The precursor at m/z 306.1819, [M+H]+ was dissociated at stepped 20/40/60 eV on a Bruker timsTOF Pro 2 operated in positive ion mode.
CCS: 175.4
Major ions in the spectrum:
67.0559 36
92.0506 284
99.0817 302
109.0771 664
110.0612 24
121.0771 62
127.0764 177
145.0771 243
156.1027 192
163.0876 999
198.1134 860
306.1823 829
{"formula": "C16H23N3O3", "precursor_ion": "C16H24N3O3+", "fragments": "198.1134 C10H16NO3+, 163.0876 C9H11N2O+, 109.0771 C6H9N2+", "name": "3-{[1-(methoxymethyl)cyclobutyl]formamido}-N-(6-methylpyridin-2-yl)propanamide", "smiles": "COCC1(C(=O)NCCC(=O)Nc2cccc(C)n2)CCC1"}
